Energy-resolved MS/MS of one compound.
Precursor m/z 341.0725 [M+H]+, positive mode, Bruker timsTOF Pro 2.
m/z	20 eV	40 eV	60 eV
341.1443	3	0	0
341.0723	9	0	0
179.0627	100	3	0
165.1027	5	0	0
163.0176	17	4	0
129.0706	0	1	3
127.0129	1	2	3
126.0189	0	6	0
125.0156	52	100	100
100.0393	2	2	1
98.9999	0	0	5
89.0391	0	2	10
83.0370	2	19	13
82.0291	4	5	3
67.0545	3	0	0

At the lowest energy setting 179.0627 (C11H12Cl+) is the base peak; at the highest, 125.0156 (C7H6Cl+) is.
So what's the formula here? C15H17ClN2O3S
Best-matching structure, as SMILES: O=S(=O)(Cc1ccno1)NC(c1ccc(Cl)cc1)C1CCC1
